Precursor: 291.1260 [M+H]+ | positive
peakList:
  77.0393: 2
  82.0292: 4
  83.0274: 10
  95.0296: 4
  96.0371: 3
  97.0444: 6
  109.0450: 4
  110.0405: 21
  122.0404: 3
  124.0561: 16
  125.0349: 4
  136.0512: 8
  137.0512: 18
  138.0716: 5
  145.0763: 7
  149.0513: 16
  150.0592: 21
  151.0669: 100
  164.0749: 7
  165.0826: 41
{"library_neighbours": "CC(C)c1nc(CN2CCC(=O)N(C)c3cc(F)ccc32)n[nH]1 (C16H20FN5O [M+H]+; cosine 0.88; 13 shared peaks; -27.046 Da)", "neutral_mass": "290.1179", "candidate_formulas": "C13H22O5S (-0.2 ppm), C14H15FN4O2 (+2.8 ppm), C13H20ClFN2O2 (-3.5 ppm), C7H20F2N6S2 (+9.8 ppm); 30 CHNOPSFCl formulas within 10 ppm", "formula": "C14H15FN4O2", "smiles": "Cc1nnc(CC(=O)N2CCN(C)c3cc(F)ccc32)o1", "instrument": "Bruker timsTOF Pro 2", "collision_energy": "60 eV", "ccs": "160.7"}
